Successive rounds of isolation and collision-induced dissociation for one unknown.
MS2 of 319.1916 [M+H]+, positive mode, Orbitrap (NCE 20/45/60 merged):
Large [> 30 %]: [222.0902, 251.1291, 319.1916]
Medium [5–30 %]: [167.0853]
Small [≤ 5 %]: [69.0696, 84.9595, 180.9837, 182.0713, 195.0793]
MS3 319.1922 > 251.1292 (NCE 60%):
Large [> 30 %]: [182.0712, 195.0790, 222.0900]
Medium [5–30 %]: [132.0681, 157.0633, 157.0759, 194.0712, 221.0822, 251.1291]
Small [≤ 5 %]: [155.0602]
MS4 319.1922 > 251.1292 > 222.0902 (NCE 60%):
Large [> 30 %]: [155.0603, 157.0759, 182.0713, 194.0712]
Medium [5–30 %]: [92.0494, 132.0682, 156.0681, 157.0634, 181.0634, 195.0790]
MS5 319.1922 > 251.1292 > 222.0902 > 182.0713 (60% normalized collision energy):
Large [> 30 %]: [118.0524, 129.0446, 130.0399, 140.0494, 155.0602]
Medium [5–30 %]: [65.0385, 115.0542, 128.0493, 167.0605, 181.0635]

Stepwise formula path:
C20H23N4+ -(C5H8)-> C15H15N4+ -(C2H5)-> C13H10N4+ -(C2H2N)-> C11H8N3+
FORMULA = C20H22N4
SMILES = CCCc1cc(NC2CCCC2)n2c(nc3ccccc32)c1C#N
